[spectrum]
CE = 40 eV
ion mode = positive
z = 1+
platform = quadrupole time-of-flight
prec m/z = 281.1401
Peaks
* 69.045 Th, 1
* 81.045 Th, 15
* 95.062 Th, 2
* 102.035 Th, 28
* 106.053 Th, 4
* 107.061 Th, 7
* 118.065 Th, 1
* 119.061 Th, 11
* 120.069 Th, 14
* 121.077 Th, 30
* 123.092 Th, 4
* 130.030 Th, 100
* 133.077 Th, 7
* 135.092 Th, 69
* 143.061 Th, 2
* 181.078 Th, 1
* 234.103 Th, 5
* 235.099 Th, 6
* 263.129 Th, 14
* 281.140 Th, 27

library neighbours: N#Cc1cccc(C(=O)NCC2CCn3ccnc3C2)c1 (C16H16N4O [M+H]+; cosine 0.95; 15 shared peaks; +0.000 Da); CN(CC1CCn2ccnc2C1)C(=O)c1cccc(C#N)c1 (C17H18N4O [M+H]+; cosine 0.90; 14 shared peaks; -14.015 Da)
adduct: [M+H]+
neutral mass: 280.1324
formula: C16H16N4O
fragments: 135.092 C8H11N2+, 130.030 C8H4NO+, 121.077 C7H9N2+
smiles: N#Cc1ccc(C(=O)NCC2CCn3ccnc3C2)cc1
